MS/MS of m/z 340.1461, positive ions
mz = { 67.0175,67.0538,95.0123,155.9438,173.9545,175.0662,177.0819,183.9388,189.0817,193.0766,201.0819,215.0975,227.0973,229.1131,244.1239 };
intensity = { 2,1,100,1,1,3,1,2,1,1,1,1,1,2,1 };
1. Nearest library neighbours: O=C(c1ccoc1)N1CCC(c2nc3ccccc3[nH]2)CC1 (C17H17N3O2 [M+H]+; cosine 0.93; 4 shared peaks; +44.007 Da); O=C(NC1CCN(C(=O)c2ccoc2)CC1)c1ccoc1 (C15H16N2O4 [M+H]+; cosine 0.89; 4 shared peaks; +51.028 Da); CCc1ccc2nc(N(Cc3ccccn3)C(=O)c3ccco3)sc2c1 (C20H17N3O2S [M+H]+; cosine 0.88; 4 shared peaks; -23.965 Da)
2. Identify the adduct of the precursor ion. [M+H]+
3. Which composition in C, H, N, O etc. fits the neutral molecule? C19H18FN3O2
4. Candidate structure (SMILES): O=C(c1ccoc1)N1CCCC(c2cc(-c3ccc(F)cc3)n[nH]2)C1
5. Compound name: 3-[3-(4-FLUOROPHENYL)-1H-PYRAZOL-5-YL]-1-(FURAN-3-CARBONYL)PIPERIDINE
6. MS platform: Orbitrap ID-X
7. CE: NCE 60
